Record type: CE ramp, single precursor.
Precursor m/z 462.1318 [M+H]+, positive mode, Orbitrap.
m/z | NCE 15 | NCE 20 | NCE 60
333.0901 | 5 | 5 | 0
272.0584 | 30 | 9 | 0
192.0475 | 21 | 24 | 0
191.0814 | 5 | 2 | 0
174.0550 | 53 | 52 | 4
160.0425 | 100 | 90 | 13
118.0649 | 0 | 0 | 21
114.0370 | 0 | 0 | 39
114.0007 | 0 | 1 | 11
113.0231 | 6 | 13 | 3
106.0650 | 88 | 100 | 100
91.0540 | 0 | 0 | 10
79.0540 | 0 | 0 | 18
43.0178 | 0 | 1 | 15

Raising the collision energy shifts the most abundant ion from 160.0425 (C6H10NO2S+) to 106.0650 (C7H8N+).
Major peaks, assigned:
272.0584 C11H14NO5S+; 192.0475 C10H10NOS+; 174.0550 C10H8NO2+; 160.0425 C6H10NO2S+; 118.0649 C8H8N+; 114.0370 C5H8NS+; 113.0231 C5H5O3+; 106.0650 C7H8N+
What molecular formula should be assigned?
C21H23N3O7S
What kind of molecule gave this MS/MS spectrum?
Beta lactams
Structure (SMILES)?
Cc1oc(=O)oc1COC(=O)C1N2C(=O)C(NC(=O)C(N)c3ccccc3)C2SC1(C)C
Annotated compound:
Lenampicillin
